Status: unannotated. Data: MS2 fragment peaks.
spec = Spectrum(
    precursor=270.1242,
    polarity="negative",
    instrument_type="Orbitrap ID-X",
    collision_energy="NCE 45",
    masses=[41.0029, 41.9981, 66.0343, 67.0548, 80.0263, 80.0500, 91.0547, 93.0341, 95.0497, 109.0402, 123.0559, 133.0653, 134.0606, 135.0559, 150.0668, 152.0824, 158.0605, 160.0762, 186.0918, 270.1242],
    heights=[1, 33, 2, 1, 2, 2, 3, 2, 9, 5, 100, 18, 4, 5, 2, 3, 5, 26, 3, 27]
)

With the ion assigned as [M-H]-, the free molecule has mass 270.1242 + 1.0073 = 271.1315.
A 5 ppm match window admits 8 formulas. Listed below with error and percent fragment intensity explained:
C15H17N3O2 -2.2 ppm, 100%
C10H17F4N3O +2.6 ppm, 22%
C7H19ClFN7O -3.3 ppm, 41%
C8H14FN9O +3.5 ppm, 100%
Rather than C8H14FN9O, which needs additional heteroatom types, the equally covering C15H17N3O2 is selected (-2.2 ppm, RDBE 9).
Annotated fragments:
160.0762 C10H10NO-, loss of C5H6N2O
158.0605 C10H8NO-, loss of C5H8N2O
135.0559 C7H7N2O-, loss of C8H9NO
133.0653 C9H9O-, loss of C6H7N3O
123.0559 C6H7N2O-, loss of C9H9NO
109.0402 C5H5N2O-, loss of C10H11NO
41.9981 CNO-, loss of C14H16N2O; cyanate
Explained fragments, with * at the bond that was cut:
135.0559 *CCC(C*)c1cc(O)[nH]n1
These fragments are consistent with 3-[1-(4-methylbenzoyl)pyrrolidin-3-yl]-1H-pyrazol-5-ol, C15H17N3O2 (Cc1ccc(C(=O)N2CCC(c3cc(O)[nH]n3)C2)cc1).
